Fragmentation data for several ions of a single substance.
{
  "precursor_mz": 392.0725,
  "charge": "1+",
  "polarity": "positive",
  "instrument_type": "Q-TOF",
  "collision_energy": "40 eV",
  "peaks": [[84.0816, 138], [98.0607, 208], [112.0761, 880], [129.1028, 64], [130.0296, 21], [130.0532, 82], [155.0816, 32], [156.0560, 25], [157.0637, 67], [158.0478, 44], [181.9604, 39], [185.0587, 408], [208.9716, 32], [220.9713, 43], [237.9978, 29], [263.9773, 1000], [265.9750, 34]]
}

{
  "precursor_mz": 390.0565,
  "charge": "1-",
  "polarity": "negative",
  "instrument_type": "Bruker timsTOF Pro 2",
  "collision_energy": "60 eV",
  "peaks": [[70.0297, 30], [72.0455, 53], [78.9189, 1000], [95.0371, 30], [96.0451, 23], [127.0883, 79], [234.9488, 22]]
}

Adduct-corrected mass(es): 391.0652 from 392.0725 as [M+H]+, 391.0638 from 390.0565 as [M-H]-.
Which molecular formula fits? C16H18BrN5O2. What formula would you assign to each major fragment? from the [M-H]- precursor, 127.0883 C6H11N2O-, 78.9189 Br-, 72.0455 C3H6NO-. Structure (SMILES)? CN(C(=O)Nc1cnn(-c2ccccc2Br)c1)C1CC(C(N)=O)C1.
